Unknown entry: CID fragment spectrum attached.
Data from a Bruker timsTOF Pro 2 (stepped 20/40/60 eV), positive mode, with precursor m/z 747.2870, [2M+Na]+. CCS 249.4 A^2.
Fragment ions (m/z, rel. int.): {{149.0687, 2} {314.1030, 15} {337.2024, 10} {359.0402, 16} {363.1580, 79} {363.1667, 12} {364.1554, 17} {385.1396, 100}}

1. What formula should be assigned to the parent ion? C38H36N12NaO4+
2. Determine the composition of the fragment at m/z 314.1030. C18H12N5O+
3. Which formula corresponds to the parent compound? C19H18N6O2
4. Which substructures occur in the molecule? methoxy, nitrile, pyridine, piperidine
5. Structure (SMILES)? c1(-c2noc(C3(OC)CCN(c4ncccc4C#N)CC3)n2)ccccn1
